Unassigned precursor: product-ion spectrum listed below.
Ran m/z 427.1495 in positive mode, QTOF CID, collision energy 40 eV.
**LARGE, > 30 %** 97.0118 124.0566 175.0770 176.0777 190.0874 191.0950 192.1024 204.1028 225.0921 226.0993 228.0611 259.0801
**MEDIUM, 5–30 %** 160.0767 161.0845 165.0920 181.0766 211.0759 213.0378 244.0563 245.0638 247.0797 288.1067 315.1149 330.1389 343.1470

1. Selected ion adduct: [M+H]+
2. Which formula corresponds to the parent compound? C23H23FN2O3S
3. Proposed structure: COc1cc2c(cc1OC)C(c1cccs1)N(CC(=O)Nc1ccccc1F)CC2
